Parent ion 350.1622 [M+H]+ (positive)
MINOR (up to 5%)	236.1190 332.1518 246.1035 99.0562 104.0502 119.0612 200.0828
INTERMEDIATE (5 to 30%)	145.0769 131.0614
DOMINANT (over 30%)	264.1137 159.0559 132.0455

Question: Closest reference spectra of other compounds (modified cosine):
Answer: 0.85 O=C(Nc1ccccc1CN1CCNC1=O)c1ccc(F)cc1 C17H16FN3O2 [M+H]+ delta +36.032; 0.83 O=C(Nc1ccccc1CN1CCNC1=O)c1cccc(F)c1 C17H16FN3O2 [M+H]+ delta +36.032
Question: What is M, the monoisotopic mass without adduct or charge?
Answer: 349.1539
Question: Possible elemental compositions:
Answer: C19H19N5O2 (+3.0 ppm), C11H24ClN9S (-4.2 ppm), C19H27NOS2 (+4.3 ppm), C14H25FN3O4P (-5.0 ppm), C13H24FN5O3S (-9.9 ppm); 53 CHNOPSFCl formulas within 10 ppm
Question: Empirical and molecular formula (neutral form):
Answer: C19H19N5O2
Question: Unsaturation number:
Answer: 13
Question: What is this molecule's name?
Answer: 7-methyl-N-{2-[(2-oxoimidazolidin-1-yl)methyl]phenyl}imidazo[1,2-a]pyridine-2-carboxamide
Question: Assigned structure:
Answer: Cc1ccn2cc(C(=O)Nc3ccccc3CN3CCNC3=O)nc2c1
Question: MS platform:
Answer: Bruker timsTOF Pro 2
Question: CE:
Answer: 40 eV
Question: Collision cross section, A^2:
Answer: 182.7
